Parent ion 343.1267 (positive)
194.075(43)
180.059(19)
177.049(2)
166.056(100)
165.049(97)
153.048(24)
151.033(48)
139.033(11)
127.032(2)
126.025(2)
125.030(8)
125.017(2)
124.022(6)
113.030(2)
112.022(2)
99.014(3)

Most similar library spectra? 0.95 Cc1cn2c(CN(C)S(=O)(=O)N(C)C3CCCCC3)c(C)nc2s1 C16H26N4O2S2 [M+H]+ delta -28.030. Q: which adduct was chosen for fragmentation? [M+H]+. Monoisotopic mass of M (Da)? 342.1184. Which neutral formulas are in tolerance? C14H22N4O2S2 (+2.9 ppm), C16H20ClF5 (+6.0 ppm), C11H15F5N6O (-9.7 ppm); 77 CHNOPSFCl formulas within 10 ppm. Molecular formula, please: C14H22N4O2S2. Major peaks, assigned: 194.075 C9H12N3S+; 166.056 C8H10N2S+; 165.049 C8H9N2S+; 153.048 C7H9N2S+; 151.033 C7H7N2S+. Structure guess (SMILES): C(c1c(C)nc2sc(C)cn12)N(C)S(=O)(=O)N1CCCCC1. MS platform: Bruker timsTOF Pro 2. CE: 60 eV. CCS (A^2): 176.3.
